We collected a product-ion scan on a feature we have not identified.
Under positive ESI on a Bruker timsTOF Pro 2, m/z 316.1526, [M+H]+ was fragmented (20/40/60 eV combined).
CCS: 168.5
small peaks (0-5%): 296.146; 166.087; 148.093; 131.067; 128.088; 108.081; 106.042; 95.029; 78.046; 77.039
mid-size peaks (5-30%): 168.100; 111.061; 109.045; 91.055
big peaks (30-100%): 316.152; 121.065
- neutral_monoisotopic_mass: 315.1446
- The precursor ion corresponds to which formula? C16H21F3NO2+
- Interpreted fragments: 168.100 C7H13F3N+; 109.045 C7H6F+; 91.055 C7H7+
- Assign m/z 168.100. C7H13F3N+
- Precursor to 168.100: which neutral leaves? C9H8O2
- Diagnostic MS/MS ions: 91.055 = benzyl/tropylium; 77.039 = phenyl
- Which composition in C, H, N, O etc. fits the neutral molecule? C16H20F3NO2
- What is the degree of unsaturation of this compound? 6
- Groups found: amide; methoxy; benzene ring; trifluoromethyl
- Enter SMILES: COc1ccc(CC(=O)NC2CCCCC2C(F)(F)F)cc1
